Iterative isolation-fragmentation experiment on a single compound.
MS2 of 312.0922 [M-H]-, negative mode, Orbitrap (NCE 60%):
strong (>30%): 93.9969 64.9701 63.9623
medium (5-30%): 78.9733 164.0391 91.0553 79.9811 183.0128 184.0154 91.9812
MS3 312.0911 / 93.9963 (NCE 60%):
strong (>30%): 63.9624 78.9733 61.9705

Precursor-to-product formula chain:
C14H18NO5S-, minus C13H14O3 gives CH4NO2S-
Formula	C14H19NO5S
Smiles	O=C(O)c1ccc(CCNS(=O)(=O)CC2CCCO2)cc1
